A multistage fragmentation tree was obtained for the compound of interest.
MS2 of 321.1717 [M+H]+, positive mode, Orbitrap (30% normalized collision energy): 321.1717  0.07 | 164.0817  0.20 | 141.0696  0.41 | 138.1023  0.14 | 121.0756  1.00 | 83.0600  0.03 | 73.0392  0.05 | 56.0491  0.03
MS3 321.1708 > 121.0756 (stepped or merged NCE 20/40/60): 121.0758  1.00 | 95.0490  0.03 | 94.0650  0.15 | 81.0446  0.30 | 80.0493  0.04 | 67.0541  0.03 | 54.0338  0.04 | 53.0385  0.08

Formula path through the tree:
C19H21N4O+ -(C12H12N2O)-> C7H9N2+
{"formula": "C19H20N4O", "smiles": "O=C(NCc1cccc2ccccc12)NC1CCn2nccc2C1"}
